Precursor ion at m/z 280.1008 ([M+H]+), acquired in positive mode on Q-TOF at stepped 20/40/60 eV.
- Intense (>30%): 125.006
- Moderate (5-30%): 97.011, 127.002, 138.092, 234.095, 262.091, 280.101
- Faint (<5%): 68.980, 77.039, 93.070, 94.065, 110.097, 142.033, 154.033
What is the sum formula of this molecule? C14H17NO3S. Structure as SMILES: Cc1cscc1C(=O)N1CC2CCC1C(C(=O)O)C2.
